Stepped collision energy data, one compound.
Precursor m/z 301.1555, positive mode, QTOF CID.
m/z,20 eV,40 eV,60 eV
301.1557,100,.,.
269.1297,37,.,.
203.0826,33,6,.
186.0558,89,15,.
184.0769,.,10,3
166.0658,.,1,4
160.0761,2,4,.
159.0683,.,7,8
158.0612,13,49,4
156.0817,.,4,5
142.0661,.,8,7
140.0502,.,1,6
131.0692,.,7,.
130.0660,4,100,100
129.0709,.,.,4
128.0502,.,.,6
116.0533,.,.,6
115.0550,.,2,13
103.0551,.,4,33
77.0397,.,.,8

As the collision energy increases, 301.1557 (C17H21N2O3+) gives way to 130.0660 (C9H8N+) as the dominant ion.
How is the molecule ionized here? [M+H]+. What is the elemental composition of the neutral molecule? C17H20N2O3. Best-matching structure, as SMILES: COCC1CC(NC(=O)c2c(C)c(=O)[nH]c3ccccc23)C1.
